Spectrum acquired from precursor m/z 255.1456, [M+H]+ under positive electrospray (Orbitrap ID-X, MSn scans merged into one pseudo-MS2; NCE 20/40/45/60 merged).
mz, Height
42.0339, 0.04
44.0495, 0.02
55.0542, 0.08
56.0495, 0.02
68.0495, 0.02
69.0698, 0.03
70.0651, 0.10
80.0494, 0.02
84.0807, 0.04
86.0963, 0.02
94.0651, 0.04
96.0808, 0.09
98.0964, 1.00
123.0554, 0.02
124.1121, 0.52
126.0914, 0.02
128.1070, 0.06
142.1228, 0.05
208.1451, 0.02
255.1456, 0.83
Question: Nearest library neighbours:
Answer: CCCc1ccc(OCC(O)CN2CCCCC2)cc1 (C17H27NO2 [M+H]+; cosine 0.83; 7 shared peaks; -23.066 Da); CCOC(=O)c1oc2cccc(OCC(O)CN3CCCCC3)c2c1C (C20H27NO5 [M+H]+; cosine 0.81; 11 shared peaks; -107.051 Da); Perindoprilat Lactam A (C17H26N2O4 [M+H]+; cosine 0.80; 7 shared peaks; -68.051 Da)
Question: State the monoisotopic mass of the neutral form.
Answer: 254.1379
Question: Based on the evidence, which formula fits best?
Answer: C11H18N4O3
Question: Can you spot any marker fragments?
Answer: 84.0807 = tetrahydropyridinium (piperidine type)
Question: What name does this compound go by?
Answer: Pimonidazole
Question: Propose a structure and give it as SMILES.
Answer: O=[N+]([O-])c1nccn1CC(O)CN1CCCCC1
